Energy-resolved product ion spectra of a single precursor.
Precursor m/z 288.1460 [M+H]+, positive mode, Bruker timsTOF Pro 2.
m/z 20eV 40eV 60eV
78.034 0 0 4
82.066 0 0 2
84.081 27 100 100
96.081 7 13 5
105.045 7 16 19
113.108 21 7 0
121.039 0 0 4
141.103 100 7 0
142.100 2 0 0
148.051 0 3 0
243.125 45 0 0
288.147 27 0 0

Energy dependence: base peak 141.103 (C7H13N2O+) at low CE -> 84.081 (C5H10N+) at high CE.
Give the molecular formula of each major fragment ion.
243.125 C13H15N4O+; 141.103 C7H13N2O+; 113.108 C6H13N2+; 96.081 C6H10N+; 84.081 C5H10N+
Based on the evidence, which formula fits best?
C14H17N5O2
Structure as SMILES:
NC(=O)C1CCCCN1Cc1nc(-c2cccnc2)no1
